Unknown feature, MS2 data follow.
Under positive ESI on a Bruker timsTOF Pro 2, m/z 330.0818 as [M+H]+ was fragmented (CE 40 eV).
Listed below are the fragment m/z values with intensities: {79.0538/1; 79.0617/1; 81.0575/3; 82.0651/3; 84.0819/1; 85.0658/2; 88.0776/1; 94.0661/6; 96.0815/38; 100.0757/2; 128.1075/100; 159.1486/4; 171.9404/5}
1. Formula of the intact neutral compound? C13H20BrN3O2
2. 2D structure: COC1CC(CN(C)C(=O)c2cc(Br)c[nH]2)N(C)C1
